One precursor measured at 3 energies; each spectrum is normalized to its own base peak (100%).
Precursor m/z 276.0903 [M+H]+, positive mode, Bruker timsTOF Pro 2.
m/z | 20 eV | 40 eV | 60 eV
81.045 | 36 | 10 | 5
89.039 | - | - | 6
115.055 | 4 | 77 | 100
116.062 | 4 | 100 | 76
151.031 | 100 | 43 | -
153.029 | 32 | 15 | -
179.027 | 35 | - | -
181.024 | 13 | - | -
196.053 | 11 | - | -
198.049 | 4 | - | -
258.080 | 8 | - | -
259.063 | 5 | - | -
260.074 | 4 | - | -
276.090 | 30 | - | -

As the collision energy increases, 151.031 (C9H8Cl+) gives way to 115.055 (C9H7+) as the dominant ion.
1. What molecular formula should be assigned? C14H14ClN3O
2. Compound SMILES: O=C(NCc1cc[nH]n1)C1(c2cccc(Cl)c2)CC1
